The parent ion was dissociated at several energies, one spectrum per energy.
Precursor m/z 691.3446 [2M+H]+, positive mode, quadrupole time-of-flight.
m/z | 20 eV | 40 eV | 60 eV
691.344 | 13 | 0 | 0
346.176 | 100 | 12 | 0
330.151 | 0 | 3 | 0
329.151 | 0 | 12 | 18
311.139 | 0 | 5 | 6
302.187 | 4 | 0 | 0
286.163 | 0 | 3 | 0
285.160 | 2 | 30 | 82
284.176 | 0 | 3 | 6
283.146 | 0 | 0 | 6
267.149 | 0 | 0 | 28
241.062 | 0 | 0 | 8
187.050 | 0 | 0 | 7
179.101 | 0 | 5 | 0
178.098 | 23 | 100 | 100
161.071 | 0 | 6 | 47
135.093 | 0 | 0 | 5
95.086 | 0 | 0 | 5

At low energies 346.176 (C18H24N3O4+) dominates the spectrum; 178.098 (C9H12N3O+) does so at high energies.
MS2 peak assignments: 346.176 C18H24N3O4+, 285.160 C17H21N2O2+, 267.149 C17H19N2O+, 178.098 C9H12N3O+, 161.071 C9H9N2O+. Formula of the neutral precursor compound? C18H23N3O4. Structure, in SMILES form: NC(=O)N1CCc2ccc(NC(=O)C3(C(=O)O)CCCCCC3)cc21.
